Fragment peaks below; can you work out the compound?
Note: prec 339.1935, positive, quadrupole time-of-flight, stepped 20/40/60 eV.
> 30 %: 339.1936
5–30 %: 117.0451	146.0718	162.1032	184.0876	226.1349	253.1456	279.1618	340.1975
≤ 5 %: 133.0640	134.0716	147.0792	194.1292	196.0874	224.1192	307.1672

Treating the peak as [M+H]+ leaves a neutral of 339.1935 - 1.0073 = 338.1862 Da.
35 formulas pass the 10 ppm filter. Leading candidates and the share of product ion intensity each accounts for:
C15H23FN6O2 -1.3 ppm, 48%
C18H22N6O +2.1 ppm, 86%
C10H26N8O3S +4.0 ppm, 50%
Top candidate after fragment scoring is C18H22N6O at +2.1 ppm with RDBE 11.
Subformula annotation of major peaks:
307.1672 C17H19N6+, loss of methanol (CH4O)
253.1456 C15H17N4+, loss of C3H6N2O
226.1349 C14H16N3+, loss of C4H7N3O
196.0874 C12H10N3+, loss of C6H13N3O
194.1292 C10H16N3O+, loss of C8H7N3
184.0876 C11H10N3+, loss of C7H13N3O
162.1032 C9H12N3+, loss of C9H11N3O
146.0718 C8H8N3+, loss of C10H15N3O
117.0451 C7H5N2+, loss of C11H18N4O
Parts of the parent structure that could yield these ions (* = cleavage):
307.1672 *Cc1n[nH]c(C2CN(c3ccc(C#N)c(C)n3)CC2C2CC2)n1
226.1349 *C1CN(c2ccc(C#N)c(C)n2)CC1C1CC1
196.0874 *C(CN(*)c1ccc(C#N)c(C)n1)C1CC1
184.0876 *C1CN(c2ccc(C#N)c(C)n2)CC1*
All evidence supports C18H22N6O with the connectivity COCc1n[nH]c(C2CN(c3ccc(C#N)c(C)n3)CC2C2CC2)n1.
